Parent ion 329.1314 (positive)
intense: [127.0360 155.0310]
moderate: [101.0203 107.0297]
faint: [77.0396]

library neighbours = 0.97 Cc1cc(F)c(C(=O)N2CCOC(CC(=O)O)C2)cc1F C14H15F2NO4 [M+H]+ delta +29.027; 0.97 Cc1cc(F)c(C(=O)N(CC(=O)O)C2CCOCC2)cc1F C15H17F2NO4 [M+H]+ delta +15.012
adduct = [M+H]+
formula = C15H18F2N2O4
fragments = 155.0310 C8H5F2O+, 127.0360 C7H5F2+, 107.0297 C7H4F+
smiles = Cc1cc(F)c(C(=O)N2CC(O)C(N(C)CC(=O)O)C2)cc1F
name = 2-{[(4R)-1-(2,5-difluoro-4-methylbenzoyl)-4-hydroxypyrrolidin-3-yl](methyl)amino}acetic acid
instrument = Bruker timsTOF Pro 2
collision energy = 60 eV
ccs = 173.8
